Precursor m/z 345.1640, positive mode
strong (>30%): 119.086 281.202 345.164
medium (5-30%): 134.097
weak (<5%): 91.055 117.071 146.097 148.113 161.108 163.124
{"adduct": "[M+H]+", "formula": "C19H24N2O2S", "precursor_ion": "C19H25N2O2S+", "fragments": "161.108 C10H13N2+; 146.097 C10H12N+; 134.097 C9H12N+; 119.086 C9H11+", "diagnostic_ions": "91.055 = benzyl/tropylium", "smiles": "CCc1ccc(CS(=O)(=O)NCC2(c3ccccn3)CCC2)cc1", "instrument": "Bruker timsTOF Pro 2", "collision_energy": "20 eV", "ccs": "180.6"}
